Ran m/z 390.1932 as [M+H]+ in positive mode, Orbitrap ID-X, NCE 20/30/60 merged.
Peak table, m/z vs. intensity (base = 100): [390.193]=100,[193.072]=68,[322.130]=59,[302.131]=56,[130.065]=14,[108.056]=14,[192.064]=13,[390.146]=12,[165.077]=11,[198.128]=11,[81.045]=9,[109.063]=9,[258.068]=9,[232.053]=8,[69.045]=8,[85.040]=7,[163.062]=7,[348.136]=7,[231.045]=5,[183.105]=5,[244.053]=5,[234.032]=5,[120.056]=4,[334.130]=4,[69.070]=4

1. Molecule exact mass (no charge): 389.1852
2. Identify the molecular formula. C22H23N5O2
3. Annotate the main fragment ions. 322.130 C17H16N5O2+, 193.072 C8H9N4O2+, 130.065 C9H8N+
